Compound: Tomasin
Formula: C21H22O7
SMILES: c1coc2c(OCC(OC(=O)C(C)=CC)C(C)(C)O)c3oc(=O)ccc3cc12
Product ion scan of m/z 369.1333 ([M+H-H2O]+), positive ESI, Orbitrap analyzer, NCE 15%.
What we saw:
Small (0-5%) at m/z 199.0758	227.0705 [C14H11O3+].
Medium (5-30%) at m/z 83.0489 [C5H7O+]	167.1067 [C10H15O2+]	201.0184 [C11H5O4+]	241.0863 [C15H13O3+]	369.1339 [C21H21O6+].
Large (30-100%) at m/z 269.0812 [C16H13O4+].
